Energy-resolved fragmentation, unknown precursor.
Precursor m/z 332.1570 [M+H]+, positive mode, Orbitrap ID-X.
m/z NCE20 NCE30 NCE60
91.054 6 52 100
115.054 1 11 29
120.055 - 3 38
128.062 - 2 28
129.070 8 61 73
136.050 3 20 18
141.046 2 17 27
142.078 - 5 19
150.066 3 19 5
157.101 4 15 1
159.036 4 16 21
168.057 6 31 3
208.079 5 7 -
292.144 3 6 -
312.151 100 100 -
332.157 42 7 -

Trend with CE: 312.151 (C18H19FN3O+) dominant early, 91.054 (C7H7+) dominant late.
Which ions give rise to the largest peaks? 312.151 C18H19FN3O+; 168.057 C7H7FN3O+; 159.036 C6H5F2N2O+; 157.101 C12H13+; 150.066 C7H8N3O+; 142.078 C6H9FN3+; 141.046 C6H6FN2O+; 136.050 C6H6N3O+
Suggest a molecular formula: C18H19F2N3O
Putative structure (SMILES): Cn1cc(C(=O)N2CC3(CC(c4ccccc4)C3)C2)c(C(F)F)n1
